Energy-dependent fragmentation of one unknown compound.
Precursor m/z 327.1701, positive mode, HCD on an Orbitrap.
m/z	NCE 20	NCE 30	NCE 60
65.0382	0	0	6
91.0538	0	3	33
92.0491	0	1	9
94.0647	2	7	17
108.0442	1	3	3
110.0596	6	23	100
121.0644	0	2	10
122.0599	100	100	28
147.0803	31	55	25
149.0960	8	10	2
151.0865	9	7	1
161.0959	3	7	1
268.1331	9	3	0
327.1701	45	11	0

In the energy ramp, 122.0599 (C7H8NO+) starts as the base peak and 110.0596 (C6H8NO+) ends as it.
adduct	[M+H]+
formula	C19H22N2O3
name	1-(4-METHOXYPHENYL)-N-[(2-METHOXYPYRIDIN-3-YL)METHYL]-N-METHYLCYCLOPROPANE-1-CARBOXAMIDE
smiles	COc1ccc(C2(C(=O)N(C)Cc3cccnc3OC)CC2)cc1
